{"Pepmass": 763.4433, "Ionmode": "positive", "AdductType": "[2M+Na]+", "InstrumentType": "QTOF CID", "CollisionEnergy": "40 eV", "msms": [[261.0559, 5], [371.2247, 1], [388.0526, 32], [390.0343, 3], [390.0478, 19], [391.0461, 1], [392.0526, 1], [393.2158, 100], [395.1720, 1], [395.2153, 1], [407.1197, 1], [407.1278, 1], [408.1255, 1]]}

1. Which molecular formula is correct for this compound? C22H30N2O3
2. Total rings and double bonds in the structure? 9
3. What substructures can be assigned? amide, benzene ring, piperidine, morpholine
4. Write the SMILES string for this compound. CC1CN(C(=O)C2CCN(C(=O)c3ccc4c(c3)CCC4)CC2)CC(C)O1
